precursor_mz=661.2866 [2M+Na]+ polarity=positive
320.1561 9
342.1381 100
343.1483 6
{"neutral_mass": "319.1496", "formula": "C17H19F2N3O", "instrument": "Bruker timsTOF Pro 2", "collision_energy": "20 eV", "ccs": "241.7"}
